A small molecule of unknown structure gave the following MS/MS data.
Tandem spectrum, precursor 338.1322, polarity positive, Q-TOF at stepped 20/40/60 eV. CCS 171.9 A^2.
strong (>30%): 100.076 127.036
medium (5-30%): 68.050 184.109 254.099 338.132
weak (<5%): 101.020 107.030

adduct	[M+H]+
fragments	254.099 C13H14F2NO2+; 127.036 C7H5F2+; 100.076 C5H10NO+; 68.050 C4H6N+
formula	C16H17F2N3O3
rdbe	9
groups	amide; methoxy; benzene ring; pyrrolidine; aryl fluoride
smiles	COC1CC(c2nc(C)no2)N(C(=O)Cc2ccc(F)cc2F)C1
